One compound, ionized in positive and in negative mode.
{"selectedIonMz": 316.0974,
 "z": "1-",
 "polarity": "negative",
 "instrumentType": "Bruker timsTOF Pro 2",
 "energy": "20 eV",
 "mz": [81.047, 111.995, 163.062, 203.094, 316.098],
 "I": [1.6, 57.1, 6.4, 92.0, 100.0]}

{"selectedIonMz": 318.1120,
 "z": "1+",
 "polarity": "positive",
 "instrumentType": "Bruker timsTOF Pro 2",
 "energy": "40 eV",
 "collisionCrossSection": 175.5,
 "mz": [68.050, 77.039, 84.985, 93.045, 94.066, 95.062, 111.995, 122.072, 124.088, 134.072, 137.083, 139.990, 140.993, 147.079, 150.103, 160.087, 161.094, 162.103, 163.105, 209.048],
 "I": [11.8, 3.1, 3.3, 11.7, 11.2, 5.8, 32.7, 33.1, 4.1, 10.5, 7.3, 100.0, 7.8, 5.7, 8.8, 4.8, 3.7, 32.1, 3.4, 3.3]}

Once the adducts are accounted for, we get 317.1047 from 316.0974 as [M-H]-, 317.1047 from 318.1120 as [M+H]+.
Neutral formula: C15H16ClN5O
Major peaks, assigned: from the [M+H]+ precursor, 162.103 C9H12N3+, 139.990 C6H3ClNO+, 122.072 C6H8N3+, 111.995 C5H3ClN+, 93.045 C5H5N2+
Identify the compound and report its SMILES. O=C(NCc1nnc(C2CC2)n1C1CC1)c1ccncc1Cl
Common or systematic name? 3-chloro-N-[(4,5-dicyclopropyl-4H-1,2,4-triazol-3-yl)methyl]pyridine-4-carboxamide
